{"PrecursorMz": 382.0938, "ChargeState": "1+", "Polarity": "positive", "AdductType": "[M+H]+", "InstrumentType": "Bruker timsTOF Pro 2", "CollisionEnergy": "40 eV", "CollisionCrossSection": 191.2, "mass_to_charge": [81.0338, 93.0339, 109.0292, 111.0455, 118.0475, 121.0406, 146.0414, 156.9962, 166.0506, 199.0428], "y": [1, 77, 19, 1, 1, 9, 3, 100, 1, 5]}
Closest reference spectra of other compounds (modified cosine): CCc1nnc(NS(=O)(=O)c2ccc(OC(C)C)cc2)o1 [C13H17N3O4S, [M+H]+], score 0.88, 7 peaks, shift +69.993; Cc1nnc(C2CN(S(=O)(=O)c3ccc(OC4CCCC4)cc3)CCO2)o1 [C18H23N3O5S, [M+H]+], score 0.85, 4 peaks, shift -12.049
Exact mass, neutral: 381.0858
Neutral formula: C15H18F3NO5S
Elucidated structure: CC(C)Oc1ccc(S(=O)(=O)N2CCC(C(=O)O)(C(F)(F)F)C2)cc1
Compound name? 1-[4-(propan-2-yloxy)benzenesulfonyl]-3-(trifluoromethyl)pyrrolidine-3-carboxylic acid
